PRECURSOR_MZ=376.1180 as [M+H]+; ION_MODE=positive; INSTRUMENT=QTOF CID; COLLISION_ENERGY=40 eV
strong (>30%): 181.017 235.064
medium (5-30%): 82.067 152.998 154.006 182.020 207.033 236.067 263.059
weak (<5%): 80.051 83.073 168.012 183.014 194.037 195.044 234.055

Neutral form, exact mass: 375.1098
What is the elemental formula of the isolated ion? C17H19ClN5O3+
Assigned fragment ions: 263.059 C13H12ClN2O2+, 235.064 C12H12ClN2O+, 207.033 C10H8ClN2O+, 181.017 C8H6ClN2O+, 154.006 C7H5ClNO+
Proposed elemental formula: C17H18ClN5O3
What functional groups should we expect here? amide, benzene ring, piperidine, aryl chloride
Give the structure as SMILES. n1ocnc1C(C)NC(=O)C1CCN(c2noc3ccc(Cl)cc23)CC1
